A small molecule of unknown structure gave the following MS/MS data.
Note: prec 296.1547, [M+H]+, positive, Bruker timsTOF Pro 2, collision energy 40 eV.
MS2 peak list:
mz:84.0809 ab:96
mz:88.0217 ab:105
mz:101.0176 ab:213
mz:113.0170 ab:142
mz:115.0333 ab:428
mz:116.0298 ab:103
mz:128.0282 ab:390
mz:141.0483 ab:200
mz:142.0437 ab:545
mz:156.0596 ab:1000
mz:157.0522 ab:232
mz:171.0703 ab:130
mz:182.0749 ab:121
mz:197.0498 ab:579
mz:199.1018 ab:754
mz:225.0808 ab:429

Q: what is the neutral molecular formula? C13H21N5OS
Structure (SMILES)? Cc1nsc(N2CCCN(C(=O)NCC3CC3)CC2)n1
